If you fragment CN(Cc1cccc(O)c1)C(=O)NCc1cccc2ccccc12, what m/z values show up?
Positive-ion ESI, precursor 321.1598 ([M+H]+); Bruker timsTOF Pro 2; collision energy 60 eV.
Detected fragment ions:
mass: [77.039, 79.055, 107.050, 115.055, 141.070]
rel: [89, 24, 334, 605, 999]
ann: ["C6H5+", "C6H7+", "C7H7O+", null, "C11H9+"]
